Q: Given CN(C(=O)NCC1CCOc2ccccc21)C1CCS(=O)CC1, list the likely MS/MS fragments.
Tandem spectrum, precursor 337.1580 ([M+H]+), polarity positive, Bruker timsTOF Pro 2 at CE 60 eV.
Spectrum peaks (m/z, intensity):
70.0656	1.00 <C4H8N+>
73.0112	0.15 <C3H5S+>
91.0550	0.39 <C7H7+>
99.0269	0.21 <C5H7S+>
107.0501	0.18 <C7H7O+>
117.0380	0.31 <C5H9OS+>
130.0694	0.17 <C6H12NS+>
147.0812	0.15 <C10H11O+>
